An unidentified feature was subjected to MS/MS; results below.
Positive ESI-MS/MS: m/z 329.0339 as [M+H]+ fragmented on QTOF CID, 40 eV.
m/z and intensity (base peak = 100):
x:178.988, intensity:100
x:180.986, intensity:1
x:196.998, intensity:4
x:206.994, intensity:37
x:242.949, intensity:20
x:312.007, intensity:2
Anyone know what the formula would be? C11H12ClF3N2O2S. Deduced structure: NC1CCN(S(=O)(=O)c2ccc(Cl)c(C(F)(F)F)c2)C1.
